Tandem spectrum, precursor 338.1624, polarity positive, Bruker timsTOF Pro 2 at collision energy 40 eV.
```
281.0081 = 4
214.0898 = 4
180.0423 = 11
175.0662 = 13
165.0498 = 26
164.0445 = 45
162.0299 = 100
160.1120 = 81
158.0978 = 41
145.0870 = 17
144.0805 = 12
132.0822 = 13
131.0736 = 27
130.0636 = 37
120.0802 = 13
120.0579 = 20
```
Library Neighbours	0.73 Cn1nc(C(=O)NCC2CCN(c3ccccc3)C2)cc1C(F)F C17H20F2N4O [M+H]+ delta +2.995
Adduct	[M+H]+
Formula	C18H19N5O2
Fragments	164.0445 C7H6N3O2+; 162.0299 C7H4N3O2+; 160.1120 C11H14N+; 158.0978 C11H12N+; 131.0736 C9H9N+
Groups	amide, aniline nitrogen, benzene ring, pyridine
Smiles	CN1CC(CNC(=O)c2cccn3c(=O)[nH]nc23)Cc2ccccc21
Name	N-[(1-methyl-1,2,3,4-tetrahydroquinolin-3-yl)methyl]-3-oxo-2H,3H-[1,2,4]triazolo[4,3-a]pyridine-8-carboxamide
